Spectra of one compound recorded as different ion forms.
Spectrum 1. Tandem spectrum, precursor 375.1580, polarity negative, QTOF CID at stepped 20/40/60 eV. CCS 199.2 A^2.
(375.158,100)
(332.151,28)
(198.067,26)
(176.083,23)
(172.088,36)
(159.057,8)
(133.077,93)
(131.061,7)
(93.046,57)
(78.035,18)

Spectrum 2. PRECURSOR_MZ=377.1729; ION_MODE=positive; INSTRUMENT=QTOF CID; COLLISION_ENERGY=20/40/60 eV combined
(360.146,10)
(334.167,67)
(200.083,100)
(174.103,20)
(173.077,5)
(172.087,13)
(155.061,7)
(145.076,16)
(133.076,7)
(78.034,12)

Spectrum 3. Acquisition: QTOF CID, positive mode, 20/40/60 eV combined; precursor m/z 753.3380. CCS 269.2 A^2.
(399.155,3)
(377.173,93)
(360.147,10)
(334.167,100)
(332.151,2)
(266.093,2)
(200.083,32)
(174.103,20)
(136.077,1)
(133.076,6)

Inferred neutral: 376.1653 from 375.1580 as [M-H]-, 376.1656 from 377.1729 as [M+H]+, 376.1654 from 753.3380 as [2M+H]+
{"formula": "C20H20N6O2", "fragments": "from the [M+H]+ precursor, 334.167 C19H20N5O+, 200.083 C11H10N3O+, 174.103 C10H12N3+, 172.087 C10H10N3+, 145.076 C9H9N2+", "smiles": "c1cccnc1-n1ncc(C(=O)Nc2ccc3c(c2)N(C(N)=O)CC3)c1CC", "name": "6-[5-ethyl-1-(pyridin-2-yl)-1H-pyrazole-4-amido]-2,3-dihydro-1H-indole-1-carboxamide"}
